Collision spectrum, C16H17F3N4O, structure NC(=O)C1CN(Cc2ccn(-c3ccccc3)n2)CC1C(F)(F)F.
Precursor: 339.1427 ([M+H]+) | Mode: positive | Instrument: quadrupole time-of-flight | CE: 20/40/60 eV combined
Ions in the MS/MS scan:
- over 30%: 157.077
- 5 to 30%: 77.039 116.050 117.058 130.065 339.143
- up to 5%: 103.055 156.068
